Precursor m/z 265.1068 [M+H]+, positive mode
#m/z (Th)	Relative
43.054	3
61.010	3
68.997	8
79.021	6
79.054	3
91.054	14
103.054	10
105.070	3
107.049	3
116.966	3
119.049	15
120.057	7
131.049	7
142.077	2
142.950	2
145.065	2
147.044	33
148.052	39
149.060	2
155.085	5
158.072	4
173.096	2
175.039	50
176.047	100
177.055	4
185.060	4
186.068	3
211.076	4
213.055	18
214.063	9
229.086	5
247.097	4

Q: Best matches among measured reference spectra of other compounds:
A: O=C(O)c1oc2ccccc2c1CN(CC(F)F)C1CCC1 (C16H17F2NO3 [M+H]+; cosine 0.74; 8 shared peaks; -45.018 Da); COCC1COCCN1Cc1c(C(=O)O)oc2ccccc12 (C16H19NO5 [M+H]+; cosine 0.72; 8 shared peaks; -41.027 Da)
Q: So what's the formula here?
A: C14H16O5
Q: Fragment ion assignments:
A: 213.055 C13H9O3+, 176.047 C10H8O3+, 175.039 C10H7O3+, 148.052 C9H8O2+, 147.044 C9H7O2+
Q: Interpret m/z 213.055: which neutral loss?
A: CH8O2
Q: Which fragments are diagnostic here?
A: 91.054 = benzyl/tropylium
Q: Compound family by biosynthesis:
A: Shikimates and Phenylpropanoids / Coumarins / Simple coumarins
Q: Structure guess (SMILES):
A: CC(C)(O)C(O)Cc1cc2ccc(=O)oc2cc1O
Q: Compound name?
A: (+)-Peusedanol
Q: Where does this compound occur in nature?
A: Peucedanum japonicum
Q: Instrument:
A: Orbitrap ID-X
Q: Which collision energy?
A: NCE 60%
